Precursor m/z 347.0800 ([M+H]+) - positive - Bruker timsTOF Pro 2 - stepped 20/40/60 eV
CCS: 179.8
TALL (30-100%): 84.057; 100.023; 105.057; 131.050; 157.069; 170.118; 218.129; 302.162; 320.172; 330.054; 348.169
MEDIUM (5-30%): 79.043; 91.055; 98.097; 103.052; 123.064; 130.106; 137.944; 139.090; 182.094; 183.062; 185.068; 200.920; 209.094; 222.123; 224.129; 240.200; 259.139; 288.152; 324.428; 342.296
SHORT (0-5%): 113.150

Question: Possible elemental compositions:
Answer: C18H10F4N2O (-0.6 ppm), C12H18ClF3N2O2S (-0.7 ppm), C17H15ClN2O4 (+2.0 ppm), C10H18O13 (-5.8 ppm), C13H19N2O5PS (-7.2 ppm); 113 CHNOPSFCl formulas within 10 ppm
Question: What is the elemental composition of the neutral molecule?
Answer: C17H15ClN2O4
Question: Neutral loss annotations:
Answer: H3N (ammonia) to 330.054
Question: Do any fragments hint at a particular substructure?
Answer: 91.055 = benzyl/tropylium
Question: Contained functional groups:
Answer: carboxylic acid; amide; benzene ring; aryl chloride
Question: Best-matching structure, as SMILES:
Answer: c1c(NC(=O)CCc2ccc(C(=O)O)cc2)ccc(Cl)c1C(N)=O
